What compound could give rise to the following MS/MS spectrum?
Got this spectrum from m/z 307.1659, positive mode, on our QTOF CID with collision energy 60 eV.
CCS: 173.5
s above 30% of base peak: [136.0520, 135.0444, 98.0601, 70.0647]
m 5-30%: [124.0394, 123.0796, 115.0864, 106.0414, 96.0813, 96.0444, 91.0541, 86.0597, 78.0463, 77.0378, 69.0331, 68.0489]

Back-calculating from [M+H]+, 307.1659 - 1.0073 yields a neutral mass of 306.1586 Da.
Within 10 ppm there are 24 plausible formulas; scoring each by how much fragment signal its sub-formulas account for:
C9H22N8O2S -0.1 ppm, 85%
C16H22N2O4 +2.2 ppm, 100%
C10H23N6O3P +5.5 ppm, 85%
C9H19FN8O3 +7.2 ppm, 85%
C11H20F2N6O2 -9.7 ppm, 85%
Best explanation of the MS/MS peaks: C16H22N2O4 (+2.2 ppm, RDBE 7).
Top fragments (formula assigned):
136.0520 C8H8O2+, loss of C8H15N2O2
135.0444 C8H7O2+, loss of C8H16N2O2
124.0394 C6H6NO2+, loss of C10H17NO2
98.0601 C5H8NO+, loss of C11H15NO3
96.0444 C5H6NO+, loss of C11H17NO3
91.0541 C7H7+, loss of C9H16N2O4
86.0597 C4H8NO+, loss of C12H15NO3
70.0647 C4H8N+, loss of C12H15NO4; pyrrolinium (proline/pyrrolidine immonium)
68.0489 C4H6N+, loss of C12H17NO4
Best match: C(N)(=O)C1CCN(C(=O)CCOc2ccc(C)cc2OC)C1 [C16H22N2O4]
